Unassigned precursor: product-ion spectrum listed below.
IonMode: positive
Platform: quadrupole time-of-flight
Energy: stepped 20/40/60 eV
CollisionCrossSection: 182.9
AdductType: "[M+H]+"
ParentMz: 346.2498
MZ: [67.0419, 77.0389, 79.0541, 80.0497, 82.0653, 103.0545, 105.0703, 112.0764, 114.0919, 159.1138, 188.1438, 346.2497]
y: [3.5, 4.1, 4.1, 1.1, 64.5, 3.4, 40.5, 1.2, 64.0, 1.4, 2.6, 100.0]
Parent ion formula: C20H32N3O2+
Are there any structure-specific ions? 77.0389 = phenyl
Assigned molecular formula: C20H31N3O2
Give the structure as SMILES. COC1CC(C(=O)NC2CCN(Cc3ccccc3C)CC2)N(C)C1
